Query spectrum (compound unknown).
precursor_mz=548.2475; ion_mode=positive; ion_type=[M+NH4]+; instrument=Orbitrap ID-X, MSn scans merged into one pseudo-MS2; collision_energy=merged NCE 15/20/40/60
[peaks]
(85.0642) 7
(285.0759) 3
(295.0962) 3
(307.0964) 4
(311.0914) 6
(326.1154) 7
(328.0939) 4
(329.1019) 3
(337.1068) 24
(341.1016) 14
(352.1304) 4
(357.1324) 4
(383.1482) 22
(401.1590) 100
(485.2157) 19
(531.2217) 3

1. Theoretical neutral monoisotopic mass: 530.2152
2. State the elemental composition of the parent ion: C28H38NO10+
3. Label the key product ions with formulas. 531.2217 C28H35O10+; 485.2157 C27H33O8+; 401.1590 C22H25O7+; 383.1482 C22H23O6+; 352.1304 C21H20O5+; 328.0939 C18H16O6+; 311.0914 C18H15O5+; 85.0642 C5H9O+
4. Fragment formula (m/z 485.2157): C27H33O8+
5. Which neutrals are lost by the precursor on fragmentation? H3N (ammonia from the adduct) to 531.2217
6. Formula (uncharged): C28H34O10
7. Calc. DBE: 12
8. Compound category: Tannins
9. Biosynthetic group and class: Shikimates and Phenylpropanoids > Lignans
10. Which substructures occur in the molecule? lactone, alcohol, methoxy, benzene ring
11. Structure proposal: COc1cc2c(c(OC)c1OC)-c1c3cc4c(c1OCC(C)C(C)(O)C(=O)OC2C(C)(O)C(C)C3)OCO4
12. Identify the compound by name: Gomisin D
13. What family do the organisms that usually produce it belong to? Schisandraceae
